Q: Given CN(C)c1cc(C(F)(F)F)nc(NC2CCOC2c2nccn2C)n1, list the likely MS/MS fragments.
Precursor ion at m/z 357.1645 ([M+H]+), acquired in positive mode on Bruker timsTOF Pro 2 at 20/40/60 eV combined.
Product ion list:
pic 83.060 intensité 68 | pic 109.040 intensité 88 | pic 109.076 intensité 53 | pic 121.076 intensité 80 | pic 123.056 intensité 66 | pic 123.092 intensité 180 | pic 133.076 intensité 149 | pic 151.087 intensité 401 | pic 190.059 intensité 45 | pic 207.085 intensité 65 | pic 219.086 intensité 66 | pic 275.111 intensité 72 | pic 294.096 intensité 41 | pic 327.154 intensité 81 | pic 339.154 intensité 268 | pic 357.165 intensité 1000
